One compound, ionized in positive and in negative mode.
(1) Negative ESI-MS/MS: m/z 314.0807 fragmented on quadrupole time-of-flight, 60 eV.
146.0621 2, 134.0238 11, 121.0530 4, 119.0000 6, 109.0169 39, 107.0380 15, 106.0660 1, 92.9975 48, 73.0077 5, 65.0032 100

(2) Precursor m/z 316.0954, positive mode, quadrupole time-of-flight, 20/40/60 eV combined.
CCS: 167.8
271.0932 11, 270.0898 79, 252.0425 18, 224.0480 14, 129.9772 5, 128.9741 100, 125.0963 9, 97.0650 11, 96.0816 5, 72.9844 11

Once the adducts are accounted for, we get 315.0880 from 314.0807 as [M-H]-, 315.0881 from 316.0954 as [M+H]+.
Formula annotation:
C14H18ClNO5
Product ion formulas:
from the [M-H]- precursor, 134.0238 C7H4NO2-, 109.0169 C5H3NO2-, 107.0380 C6H5NO-, 92.9975 C5HO2-, 65.0032 C4HO-
Suggested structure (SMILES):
CCOC1CC(NC(=O)c2ccc(Cl)o2)(C(=O)O)C1(C)C
